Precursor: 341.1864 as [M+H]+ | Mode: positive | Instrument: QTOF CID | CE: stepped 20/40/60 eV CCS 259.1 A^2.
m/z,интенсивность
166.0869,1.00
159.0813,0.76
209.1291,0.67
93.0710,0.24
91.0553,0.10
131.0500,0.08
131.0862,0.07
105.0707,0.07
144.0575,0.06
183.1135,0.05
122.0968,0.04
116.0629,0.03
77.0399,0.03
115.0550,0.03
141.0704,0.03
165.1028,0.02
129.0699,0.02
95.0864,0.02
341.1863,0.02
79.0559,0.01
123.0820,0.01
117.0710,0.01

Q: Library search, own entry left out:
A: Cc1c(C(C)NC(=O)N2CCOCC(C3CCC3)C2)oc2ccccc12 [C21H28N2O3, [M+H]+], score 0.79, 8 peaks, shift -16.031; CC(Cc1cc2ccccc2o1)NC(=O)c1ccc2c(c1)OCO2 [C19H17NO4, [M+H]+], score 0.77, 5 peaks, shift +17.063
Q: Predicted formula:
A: C20H24N2O3
Q: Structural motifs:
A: alcohol; urea; benzene ring; pyrrolidine; furan
Q: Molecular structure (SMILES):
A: Cc1c(C(C)NC(=O)N2CC3CC4CC3C2C4O)oc2ccccc12
